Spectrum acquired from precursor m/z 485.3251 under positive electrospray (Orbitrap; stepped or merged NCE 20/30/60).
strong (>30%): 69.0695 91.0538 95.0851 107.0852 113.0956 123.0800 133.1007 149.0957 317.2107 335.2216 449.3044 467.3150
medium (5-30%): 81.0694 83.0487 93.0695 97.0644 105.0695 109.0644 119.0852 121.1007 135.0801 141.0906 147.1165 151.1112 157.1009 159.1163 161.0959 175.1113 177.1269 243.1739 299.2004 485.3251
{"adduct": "[M+H-2H2O]+", "formula": "C30H48O7", "name": "Cucurbitacin IIb", "smiles": "C1(C(C)(O)C(=O)CCC(C)(C)O)C(O)CC2(C)C3CC=C4C(CC(O)C(O)C4(C)C)C3(C)C(=O)CC12C", "reported_from": "Hemsleya pengxianensis, Hemsleya macrosperma, Hemsleya graciliflora, Hemsleya dolichocarpa, among others"}
